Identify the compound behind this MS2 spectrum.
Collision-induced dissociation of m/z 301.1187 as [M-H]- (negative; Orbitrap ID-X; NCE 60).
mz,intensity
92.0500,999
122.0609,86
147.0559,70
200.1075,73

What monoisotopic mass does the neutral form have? 302.1267. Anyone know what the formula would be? C16H18N2O4. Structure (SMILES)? O=C(O)CNC(=O)c1ccc(NC(=O)CC2C=CCC2)cc1.
